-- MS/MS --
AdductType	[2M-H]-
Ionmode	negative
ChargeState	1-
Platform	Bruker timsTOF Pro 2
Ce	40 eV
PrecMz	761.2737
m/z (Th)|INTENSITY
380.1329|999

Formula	C20H17F2N5O
Precursor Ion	C40H33F4N10O2-
Fragments	380.1329 C20H16F2N5O-
